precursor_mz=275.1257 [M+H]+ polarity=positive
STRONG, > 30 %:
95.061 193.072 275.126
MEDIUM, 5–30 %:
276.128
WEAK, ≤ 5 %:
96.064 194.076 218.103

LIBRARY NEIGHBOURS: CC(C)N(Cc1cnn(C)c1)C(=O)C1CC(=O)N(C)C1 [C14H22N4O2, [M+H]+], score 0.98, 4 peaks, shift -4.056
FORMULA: C12H14N6O2
FRAGMENTS: 193.072 C8H9N4O2+, 95.061 C5H7N2+
SMILES: Cn1nccc1Cn1cnc2c1c(=O)n(C)c(=O)n2C
INSTRUMENT: Bruker timsTOF Pro 2
COLLISION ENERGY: 20 eV
CCS: 164.3
